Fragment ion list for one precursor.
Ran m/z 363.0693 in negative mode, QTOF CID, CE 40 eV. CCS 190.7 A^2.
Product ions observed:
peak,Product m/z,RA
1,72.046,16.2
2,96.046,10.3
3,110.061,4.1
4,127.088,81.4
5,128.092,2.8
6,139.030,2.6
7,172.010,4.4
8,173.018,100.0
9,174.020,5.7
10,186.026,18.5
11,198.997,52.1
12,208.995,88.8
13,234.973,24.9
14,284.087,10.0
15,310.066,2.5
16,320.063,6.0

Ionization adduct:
[M-H]-
Propose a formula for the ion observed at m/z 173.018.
C9H5N2S-
Top-ranked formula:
C16H17ClN4O2S
Equivalents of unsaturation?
10
Tentative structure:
CN(C(=O)Nc1ccc(-c2ccc(Cl)s2)nc1)C1CC(C(N)=O)C1
